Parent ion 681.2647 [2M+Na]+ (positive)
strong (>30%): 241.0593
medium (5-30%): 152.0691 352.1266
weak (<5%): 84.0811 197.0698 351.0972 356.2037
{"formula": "C17H19N3O4", "fragments": "352.1266 C17H19N3NaO4+; 152.0691 C6H11NNaO2+", "smiles": "Cn1nc(CC(=O)N2CCCCC2C(=O)O)c2ccccc2c1=O", "instrument": "Bruker timsTOF Pro 2", "collision_energy": "60 eV", "ccs": "241.0"}
